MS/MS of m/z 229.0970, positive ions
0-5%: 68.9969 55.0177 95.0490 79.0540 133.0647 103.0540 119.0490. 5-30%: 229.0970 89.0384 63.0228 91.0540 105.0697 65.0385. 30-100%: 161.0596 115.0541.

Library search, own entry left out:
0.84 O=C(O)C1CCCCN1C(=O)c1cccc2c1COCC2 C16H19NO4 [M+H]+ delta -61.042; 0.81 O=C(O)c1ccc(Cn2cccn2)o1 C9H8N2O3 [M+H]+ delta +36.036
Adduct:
[M+H]+
What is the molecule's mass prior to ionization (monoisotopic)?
228.0899
Which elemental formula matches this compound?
C13H12N2O2
Can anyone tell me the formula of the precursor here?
C13H13N2O2+
MS2 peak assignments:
161.0596 C10H9O2+, 115.0541 C9H7+, 89.0384 C7H5+
Propose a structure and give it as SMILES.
O=C(O)C=Cc1ccc(Cn2ccnc2)cc1
Identified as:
ozagrel
Instrument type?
Orbitrap ID-X, MSn scans merged into one pseudo-MS2
Which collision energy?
merged NCE 20/30/40/60
